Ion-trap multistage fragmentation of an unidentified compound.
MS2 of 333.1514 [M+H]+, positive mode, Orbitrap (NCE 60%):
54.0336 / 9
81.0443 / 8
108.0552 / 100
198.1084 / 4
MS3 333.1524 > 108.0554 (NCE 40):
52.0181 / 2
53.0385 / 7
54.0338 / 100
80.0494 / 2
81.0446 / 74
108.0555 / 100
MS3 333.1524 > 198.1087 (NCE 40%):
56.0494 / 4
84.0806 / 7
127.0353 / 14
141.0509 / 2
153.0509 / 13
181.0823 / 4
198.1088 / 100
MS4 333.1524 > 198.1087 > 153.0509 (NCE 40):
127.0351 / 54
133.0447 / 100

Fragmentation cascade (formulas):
C17H19F2N4O+ -(C12H13F2NO)-> C5H6N3+
C17H19F2N4O+ -(C6H5N3O)-> C11H14F2N+ -(C2H7N)-> C9H7F2+
Write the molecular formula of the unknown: C17H18F2N4O. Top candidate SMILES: O=C(C1NCc2[nH]ncc21)N1CCC(c2cccc(F)c2F)CC1.
